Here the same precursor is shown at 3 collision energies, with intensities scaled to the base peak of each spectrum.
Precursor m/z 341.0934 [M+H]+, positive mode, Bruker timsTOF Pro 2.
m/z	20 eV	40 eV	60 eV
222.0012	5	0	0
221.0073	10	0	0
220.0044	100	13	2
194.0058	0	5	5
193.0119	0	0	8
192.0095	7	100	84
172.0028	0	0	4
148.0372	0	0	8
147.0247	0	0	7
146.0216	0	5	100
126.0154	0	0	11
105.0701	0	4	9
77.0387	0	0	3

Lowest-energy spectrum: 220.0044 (C8H5F3NOS+) on top. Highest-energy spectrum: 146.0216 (C6H3F3N+) on top.
1. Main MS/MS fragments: 220.0044 C8H5F3NOS+, 192.0095 C7H5F3NS+, 146.0216 C6H3F3N+, 126.0154 C6H2F2N+
2. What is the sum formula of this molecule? C16H15F3N2OS
3. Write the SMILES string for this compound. O=C(CSc1ccc(C(F)(F)F)cn1)NCCc1ccccc1
4. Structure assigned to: N-(2-phenylethyl)-2-{[5-(trifluoromethyl)pyridin-2-yl]sulfanyl}acetamide
